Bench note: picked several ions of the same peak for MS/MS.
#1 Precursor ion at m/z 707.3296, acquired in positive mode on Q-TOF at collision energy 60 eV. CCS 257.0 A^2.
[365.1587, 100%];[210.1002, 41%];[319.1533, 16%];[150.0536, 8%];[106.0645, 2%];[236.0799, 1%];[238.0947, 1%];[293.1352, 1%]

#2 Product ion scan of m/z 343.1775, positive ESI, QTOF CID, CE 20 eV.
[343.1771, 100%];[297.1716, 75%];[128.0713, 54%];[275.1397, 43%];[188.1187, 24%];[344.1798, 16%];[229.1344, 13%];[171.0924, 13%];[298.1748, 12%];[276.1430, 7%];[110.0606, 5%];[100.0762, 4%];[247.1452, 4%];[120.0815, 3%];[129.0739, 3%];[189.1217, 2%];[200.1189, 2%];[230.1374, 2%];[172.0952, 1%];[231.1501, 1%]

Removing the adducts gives 342.1702 from 707.3296 as [2M+Na]+, 342.1702 from 343.1775 as [M+H]+.
1. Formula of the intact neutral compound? C18H22N4O3
2. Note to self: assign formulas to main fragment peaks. from the [2M+Na]+ precursor, 365.1587 C18H22N4NaO3+; 319.1533 C17H20N4NaO+; 210.1002 C11H13N3Na+; 150.0536 C6H9NNaO2+
3. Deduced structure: O=C(CN1CCCC1C(=O)O)NCc1ccccc1Cn1cccn1
